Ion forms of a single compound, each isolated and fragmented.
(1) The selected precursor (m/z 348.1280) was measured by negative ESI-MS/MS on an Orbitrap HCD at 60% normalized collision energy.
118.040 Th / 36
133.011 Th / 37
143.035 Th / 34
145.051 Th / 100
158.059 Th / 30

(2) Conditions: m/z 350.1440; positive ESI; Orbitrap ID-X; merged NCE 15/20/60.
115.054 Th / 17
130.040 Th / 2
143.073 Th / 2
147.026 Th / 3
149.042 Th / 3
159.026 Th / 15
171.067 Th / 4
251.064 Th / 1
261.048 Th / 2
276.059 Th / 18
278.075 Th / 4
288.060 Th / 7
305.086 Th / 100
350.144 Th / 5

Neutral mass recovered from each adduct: 349.1353 from 348.1280 as [M-H]-, 349.1367 from 350.1440 as [M+H]+.
Which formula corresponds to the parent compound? C19H19N5S
Which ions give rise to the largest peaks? from the [M+H]+ precursor, 305.086 C17H13N4S+; 288.060 C17H10N3S+; 171.067 C9H7N4+; 159.026 C10H7S+; 147.026 C9H7S+
Annotation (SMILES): N(CC(c1csc2ccccc12)N(C)C)c1ncnc2cnccc12
